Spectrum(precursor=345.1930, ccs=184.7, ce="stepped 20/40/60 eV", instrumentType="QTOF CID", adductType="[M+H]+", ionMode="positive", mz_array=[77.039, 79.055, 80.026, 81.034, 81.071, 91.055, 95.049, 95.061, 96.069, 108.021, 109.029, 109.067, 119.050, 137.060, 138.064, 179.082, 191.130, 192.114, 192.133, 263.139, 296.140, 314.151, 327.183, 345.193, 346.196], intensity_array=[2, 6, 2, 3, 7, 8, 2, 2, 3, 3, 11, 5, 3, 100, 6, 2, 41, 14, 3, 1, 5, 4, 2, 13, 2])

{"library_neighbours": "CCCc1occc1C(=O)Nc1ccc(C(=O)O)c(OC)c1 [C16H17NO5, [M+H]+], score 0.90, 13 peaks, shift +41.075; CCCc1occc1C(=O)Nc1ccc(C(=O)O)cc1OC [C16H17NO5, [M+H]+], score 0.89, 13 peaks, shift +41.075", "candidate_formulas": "C16H29N2O4P (-2.2 ppm), C18H24N4O3 (+2.6 ppm), C17H29ClN2O3 (-2.8 ppm), C11H21FN10O2 (+7.0 ppm); 42 CHNOPSFCl formulas within 10 ppm", "formula": "C18H24N4O3", "fragments": "192.114 C10H14N3O+; 191.130 C10H15N4+; 137.060 C8H9O2+; 109.067 C7H9O+; 109.029 C6H5O2+; 91.055 C7H7+; 81.071 C6H9+; 79.055 C6H7+", "smiles": "CCCc1occc1C(=O)NC1CCC(=O)N(C)C1c1ccnn1C"}
